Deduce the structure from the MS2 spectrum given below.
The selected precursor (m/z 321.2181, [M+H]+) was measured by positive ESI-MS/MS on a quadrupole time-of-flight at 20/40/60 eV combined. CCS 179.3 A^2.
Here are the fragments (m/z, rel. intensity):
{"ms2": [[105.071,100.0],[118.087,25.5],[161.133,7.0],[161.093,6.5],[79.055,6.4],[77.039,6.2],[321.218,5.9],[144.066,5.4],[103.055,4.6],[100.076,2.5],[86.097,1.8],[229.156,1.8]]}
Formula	C18H28N2O3
Smiles	Cc1ccccc1C(CC(C)C)NC(=O)N1CCOC(CO)C1
Name	2-(hydroxymethyl)-N-[3-methyl-1-(2-methylphenyl)butyl]morpholine-4-carboxamide
